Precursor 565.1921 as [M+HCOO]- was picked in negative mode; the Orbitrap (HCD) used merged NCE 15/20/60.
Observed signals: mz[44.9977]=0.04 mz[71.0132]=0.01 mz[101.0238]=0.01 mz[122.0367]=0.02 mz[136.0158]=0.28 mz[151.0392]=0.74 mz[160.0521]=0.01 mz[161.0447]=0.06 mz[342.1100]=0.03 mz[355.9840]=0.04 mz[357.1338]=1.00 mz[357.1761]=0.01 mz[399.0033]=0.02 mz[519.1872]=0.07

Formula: C26H32O11
Name: Epipinoresinol-4'-O-|A-D-glucoside
Smiles: O1C(CO)C(O)C(O)C(O)C1Oc1ccc(C2OCC3C(c4ccc(O)c(OC)c4)OCC23)cc1OC
Reported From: Cistanche tubulosa, Cistanche phelypaea, Balanophora japonica, Valeriana officinalis and others
